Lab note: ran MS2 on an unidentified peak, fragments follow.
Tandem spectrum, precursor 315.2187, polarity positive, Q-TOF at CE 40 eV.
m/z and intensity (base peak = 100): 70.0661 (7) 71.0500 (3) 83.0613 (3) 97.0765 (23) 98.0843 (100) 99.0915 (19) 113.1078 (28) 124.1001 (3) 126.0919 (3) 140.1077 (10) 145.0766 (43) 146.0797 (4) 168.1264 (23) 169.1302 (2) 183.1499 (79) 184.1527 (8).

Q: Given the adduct [M+H]+, what is the neutral mass? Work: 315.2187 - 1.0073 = 314.2114 Da.
Exam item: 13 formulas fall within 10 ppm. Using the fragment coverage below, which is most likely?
C15H27FN4O2 -1.2 ppm, 75%
C18H26N4O +2.4 ppm, 87%
C16H31N2O2P -2.8 ppm, 75%
The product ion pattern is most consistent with C18H26N4O (mass error +2.4 ppm, RDBE 8).
Main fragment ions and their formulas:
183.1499 C10H19N2O+, loss of C8H8N2
168.1264 C9H16N2O+, loss of C9H11N2
145.0766 C9H9N2+, loss of C9H18N2O
140.1077 C8H14NO+, loss of C10H13N3
113.1078 C6H13N2+, loss of C12H14N2O
98.0843 C5H10N2+, loss of C13H17N2O
97.0765 C5H9N2+, loss of C13H18N2O
83.0613 C4H7N2+, loss of C14H20N2O
70.0661 C4H8N+, loss of C14H19N3O
Cleavage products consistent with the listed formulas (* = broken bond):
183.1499 *CN1CCN(CC2CCCO2)CC1
168.1264 *N1CCN(CC2CCCO2)CC1
145.0766 *Cc1nc2ccccc2n1C
113.1078 *CN1CCN(C*)CC1
Formula C18H26N4O - structure c1ccc2nc(CN3CCN(CC4CCCO4)CC3)n(C)c2c1.
